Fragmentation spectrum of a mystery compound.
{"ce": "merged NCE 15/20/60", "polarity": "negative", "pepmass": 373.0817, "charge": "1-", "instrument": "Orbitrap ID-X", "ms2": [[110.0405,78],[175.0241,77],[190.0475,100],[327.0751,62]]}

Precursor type [M+HCOO]-; M(neutral) = 373.0817 - 44.9982 = 328.0835 Da.
Formula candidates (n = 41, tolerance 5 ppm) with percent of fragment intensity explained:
C15H12F4N2O2 0.0 ppm, 100%
C13H9FN8O2 +0.8 ppm, 100%
C9H14F2N4O7 +1.3 ppm, 100%
C11H20O9S +2.1 ppm, 100%
C11H20O9S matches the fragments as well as C15H12F4N2O2; still, the formula is C15H12F4N2O2 (0.0 ppm, RDBE 9).
My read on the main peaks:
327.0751 C15H11F4N2O2-, loss of formic acid from the adduct (CH2O2)
110.0405 C6H5FN-, loss of C10H8F3NO4
Bond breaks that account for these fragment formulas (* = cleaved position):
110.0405 *Nc1ccccc1F
Structure: COc1ccc(C(F)(F)F)cc1NC(=O)Nc1ccccc1F (C15H12F4N2O2).
